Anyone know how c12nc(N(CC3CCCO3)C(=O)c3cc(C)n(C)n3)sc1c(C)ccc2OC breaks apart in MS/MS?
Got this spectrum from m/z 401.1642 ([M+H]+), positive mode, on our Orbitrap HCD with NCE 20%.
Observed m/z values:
Dominant (30-100%): 401.1636 [C20H25N4O3S+]
Intermediate (5-30%): 85.0642 [C5H9O+]	123.0547 [C6H7N2O+]	141.0652	206.1283 [C11H16N3O+]	261.1051 [C14H17N2OS+]
